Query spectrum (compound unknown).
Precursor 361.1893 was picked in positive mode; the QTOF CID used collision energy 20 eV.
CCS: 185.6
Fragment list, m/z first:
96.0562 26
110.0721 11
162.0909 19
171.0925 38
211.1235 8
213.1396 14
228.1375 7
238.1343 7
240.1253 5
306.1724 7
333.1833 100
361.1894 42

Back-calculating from [M+H]+, 361.1893 - 1.0073 yields a neutral mass of 360.1820 Da.
Filtering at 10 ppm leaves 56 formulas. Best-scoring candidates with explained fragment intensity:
C16H21FN8O -0.6 ppm, 100%
C19H20N8 +2.6 ppm, 100%
C11H24N10O2S +4.4 ppm, 84%
C18H24N4O4 +6.3 ppm, 98%
Result: C19H20N8 (+2.6 ppm, RDBE 14). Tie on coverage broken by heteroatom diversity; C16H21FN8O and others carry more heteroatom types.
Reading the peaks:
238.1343 C15H16N3+, loss of C4H5N5
213.1396 C14H17N2+, loss of C5H4N6
211.1235 C14H15N2+, loss of C5H6N6
171.0925 C11H11N2+, loss of C8H10N6
Substructure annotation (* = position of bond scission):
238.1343 *N1Cc2cnn(-c3ccccc3)c2CC(C)(C)C1
171.0925 *Cc1cnn(-c2ccccc2)c1C*
Identified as CC1(C)Cc2c(cnn2-c2ccccc2)CN(c2nccn3nnnc23)C1 (molecular formula C19H20N8).
